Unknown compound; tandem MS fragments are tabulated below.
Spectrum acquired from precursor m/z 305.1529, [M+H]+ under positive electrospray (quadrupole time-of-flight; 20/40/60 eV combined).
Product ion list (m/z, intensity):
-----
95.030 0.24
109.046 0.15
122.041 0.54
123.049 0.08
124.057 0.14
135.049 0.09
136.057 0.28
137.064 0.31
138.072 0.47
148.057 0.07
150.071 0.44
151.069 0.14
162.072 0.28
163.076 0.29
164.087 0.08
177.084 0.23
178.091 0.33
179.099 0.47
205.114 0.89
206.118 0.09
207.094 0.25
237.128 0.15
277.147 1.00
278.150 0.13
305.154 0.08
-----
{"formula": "C14H17FN6O", "smiles": "Cc1nnnn1CC(=O)N1CCN(c2ccc(F)cc2)CC1", "name": "1-[4-(4-fluorophenyl)piperazin-1-yl]-2-(5-methyl-1H-1,2,3,4-tetrazol-1-yl)ethan-1-one"}
